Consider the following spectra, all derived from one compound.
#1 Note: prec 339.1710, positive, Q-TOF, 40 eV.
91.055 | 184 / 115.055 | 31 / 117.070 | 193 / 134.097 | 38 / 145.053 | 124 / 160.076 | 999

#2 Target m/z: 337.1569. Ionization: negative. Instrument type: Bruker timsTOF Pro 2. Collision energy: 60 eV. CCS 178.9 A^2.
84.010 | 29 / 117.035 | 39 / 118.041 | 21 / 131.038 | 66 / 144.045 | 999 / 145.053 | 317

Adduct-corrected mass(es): 338.1637 from 339.1710 as [M+H]+, 338.1642 from 337.1569 as [M-H]-.
Which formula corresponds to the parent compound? C20H22N2O3
Which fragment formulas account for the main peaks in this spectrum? from the [M-H]- precursor, 145.053 C9H7NO-, 144.045 C9H6NO-, 131.038 C8H5NO-, 117.035 C8H5O-
Report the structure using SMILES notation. COc1ccc2[nH]cc(CC(=O)NCC(O)Cc3ccccc3)c2c1
Putative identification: N-(2-hydroxy-3-phenylpropyl)-2-(5-methoxy-1H-indol-3-yl)acetamide
